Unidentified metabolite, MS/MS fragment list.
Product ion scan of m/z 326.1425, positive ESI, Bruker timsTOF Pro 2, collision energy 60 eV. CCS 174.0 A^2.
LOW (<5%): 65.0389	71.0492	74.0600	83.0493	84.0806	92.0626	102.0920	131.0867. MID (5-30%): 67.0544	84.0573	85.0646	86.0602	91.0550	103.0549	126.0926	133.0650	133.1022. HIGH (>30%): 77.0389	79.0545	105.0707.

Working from [M+H]+: M = 326.1425 - 1.0073 = 325.1352 Da.
10 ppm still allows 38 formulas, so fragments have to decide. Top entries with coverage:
C16H23NO4S +1.4 ppm, 100%
C17H19N5S -2.7 ppm, 100%
C20H15N5 +7.6 ppm, 100%
Fragment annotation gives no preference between C16H23NO4S and C20H15N5; C16H23NO4S is the formula (+1.4 ppm, RDBE 6).
Key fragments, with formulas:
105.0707 C8H9+, loss of C8H15NO4S
103.0549 C8H7+, loss of C8H17NO4S
91.0550 C7H7+, loss of C9H17NO4S
84.0573 C5H8O+, loss of C11H16NO3S
77.0389 C6H5+, loss of C10H19NO4S; phenyl
Substructures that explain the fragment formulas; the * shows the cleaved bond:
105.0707 *c1ccc(C)cc1C
103.0549 *c1ccc(C)cc1C
84.0573 *CC1CCCO1
Solution: 2-(2,4-dimethylbenzenesulfonyl)-N-[(oxolan-2-yl)methyl]propanamide (C16H23NO4S), SMILES Cc1ccc(S(=O)(=O)C(C)C(=O)NCC2CCCO2)c(C)c1.
